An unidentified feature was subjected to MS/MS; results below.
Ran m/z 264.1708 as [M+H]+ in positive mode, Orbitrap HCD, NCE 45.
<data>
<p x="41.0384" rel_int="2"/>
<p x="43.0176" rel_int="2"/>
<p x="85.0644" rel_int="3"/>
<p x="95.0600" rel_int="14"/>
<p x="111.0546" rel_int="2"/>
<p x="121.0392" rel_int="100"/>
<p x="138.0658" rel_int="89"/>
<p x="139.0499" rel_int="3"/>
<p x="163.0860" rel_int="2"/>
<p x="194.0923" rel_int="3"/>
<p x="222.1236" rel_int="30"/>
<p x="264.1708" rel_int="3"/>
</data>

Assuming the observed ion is [M+H]+, M is 264.1708 - 1.0073 = 263.1635 Da.
5 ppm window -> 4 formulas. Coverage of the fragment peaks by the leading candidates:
C14H21N3O2 +0.6 ppm, 100%
C7H21N9S -2.0 ppm, 20%
C9H22ClN7 +3.8 ppm, 37%
The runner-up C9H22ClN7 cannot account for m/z 85.0644, which C14H21N3O2 explains as C5H9O+.
Taking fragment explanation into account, C14H21N3O2 ranks highest (+0.6 ppm; RDBE 6).
Peak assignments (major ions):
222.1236 C11H16N3O2+, loss of propene (C3H6)
138.0658 C6H8N3O+, loss of C8H14O
121.0392 C6H5N2O+, loss of C8H17NO
95.0600 C5H7N2+, loss of C9H15NO2
Annotated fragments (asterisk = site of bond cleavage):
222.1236 *Nc1ccc(C(=O)NC2(C)CCOC2)cn1
138.0658 *NC(=O)c1ccc(N*)nc1
95.0600 *Nc1ccc(*)cn1
Result: N-(3-methyloxolan-3-yl)-6-[(propan-2-yl)amino]pyridine-3-carboxamide | C14H21N3O2 | c1nc(NC(C)C)ccc1C(=O)NC1(C)CCOC1
